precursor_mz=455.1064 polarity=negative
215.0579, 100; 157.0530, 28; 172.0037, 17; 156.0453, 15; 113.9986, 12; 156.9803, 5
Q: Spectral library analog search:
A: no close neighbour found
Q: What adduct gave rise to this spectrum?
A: [M-H]-
Q: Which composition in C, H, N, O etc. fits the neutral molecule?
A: C21H21ClN6O2S
Q: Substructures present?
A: ester; methoxy; benzene ring; thiophene; imidazole; aryl chloride
Q: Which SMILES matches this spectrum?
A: CCCCc1nc(Cl)c(C(=O)OC)n1Cc1ccc(-c2ccccc2-c2nn[nH]n2)s1
Q: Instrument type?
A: Orbitrap ID-X, MSn scans merged into one pseudo-MS2
Q: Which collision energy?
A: stepped or merged NCE 20/30/40/60
